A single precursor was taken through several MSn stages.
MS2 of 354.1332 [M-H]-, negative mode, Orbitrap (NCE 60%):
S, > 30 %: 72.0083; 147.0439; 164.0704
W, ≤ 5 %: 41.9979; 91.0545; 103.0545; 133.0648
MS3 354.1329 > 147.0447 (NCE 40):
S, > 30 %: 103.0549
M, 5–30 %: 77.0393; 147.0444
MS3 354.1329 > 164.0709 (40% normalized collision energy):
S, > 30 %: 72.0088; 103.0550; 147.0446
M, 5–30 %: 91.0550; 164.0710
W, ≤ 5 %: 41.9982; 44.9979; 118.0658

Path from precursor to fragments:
C20H20NO5- -(C11H13NO3)-> C9H7O2-
C20H20NO5- -(C11H10O3)-> C9H10NO2-
Formula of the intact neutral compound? C20H21NO5. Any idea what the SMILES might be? O=C(Cc1ccc2c(c1)OCCCO2)NC(Cc1ccccc1)C(=O)O.
